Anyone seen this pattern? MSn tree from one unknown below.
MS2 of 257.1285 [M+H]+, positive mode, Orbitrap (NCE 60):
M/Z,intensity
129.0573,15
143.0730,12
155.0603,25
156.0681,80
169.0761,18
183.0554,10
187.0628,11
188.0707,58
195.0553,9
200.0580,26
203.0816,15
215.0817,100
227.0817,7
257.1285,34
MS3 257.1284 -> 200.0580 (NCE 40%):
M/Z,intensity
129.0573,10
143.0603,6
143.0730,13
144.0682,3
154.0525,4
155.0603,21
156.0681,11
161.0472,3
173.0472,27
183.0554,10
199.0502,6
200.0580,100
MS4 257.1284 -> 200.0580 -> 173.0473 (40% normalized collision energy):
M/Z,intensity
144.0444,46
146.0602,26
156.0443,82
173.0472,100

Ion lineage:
C15H17N2O2+ -(C4H9)-> C11H8N2O2+ -(CHN)-> C10H7NO2+
Question: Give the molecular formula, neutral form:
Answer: C15H16N2O2
Question: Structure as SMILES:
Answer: COC(=O)c1ccc2nccc(N3CCCC3)c2c1
